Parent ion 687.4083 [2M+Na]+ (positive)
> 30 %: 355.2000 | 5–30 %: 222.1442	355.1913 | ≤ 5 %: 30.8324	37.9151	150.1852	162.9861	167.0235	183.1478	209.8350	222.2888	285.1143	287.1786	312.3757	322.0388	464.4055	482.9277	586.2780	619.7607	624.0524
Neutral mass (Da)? 332.2100. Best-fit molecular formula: C19H28N2O3. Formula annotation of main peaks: 355.2000 C19H28N2NaO3+. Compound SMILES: C(N)(Cc1ccccc1)C(=O)N1CCC2(CC1)C(O)CC2OCC. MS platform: Bruker timsTOF Pro 2. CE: 60 eV. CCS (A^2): 273.1.
